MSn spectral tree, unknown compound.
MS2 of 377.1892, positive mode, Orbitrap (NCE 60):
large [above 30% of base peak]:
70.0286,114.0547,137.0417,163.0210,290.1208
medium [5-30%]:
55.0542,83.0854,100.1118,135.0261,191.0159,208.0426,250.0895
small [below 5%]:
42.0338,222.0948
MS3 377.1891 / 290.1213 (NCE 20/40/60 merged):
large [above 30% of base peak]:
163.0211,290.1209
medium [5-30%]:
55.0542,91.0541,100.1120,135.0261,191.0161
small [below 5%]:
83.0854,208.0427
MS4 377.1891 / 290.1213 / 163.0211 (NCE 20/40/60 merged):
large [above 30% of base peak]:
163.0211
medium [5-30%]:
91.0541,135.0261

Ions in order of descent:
C20H29N2O3S+, minus C4H9NO gives C16H20NO2S+, minus C7H13NO gives C9H7OS+
Anyone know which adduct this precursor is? [M+H]+
Formula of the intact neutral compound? C20H28N2O3S
Write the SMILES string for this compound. O=C(NC1CCCCC1)C1CCc2sc(C(=O)N3CCOCC3)cc2C1
Library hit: N-CYCLOHEXYL-2-(MORPHOLINE-4-CARBONYL)-4,5,6,7-TETRAHYDRO-1-BENZOTHIOPHENE-5-CARBOXAMIDE
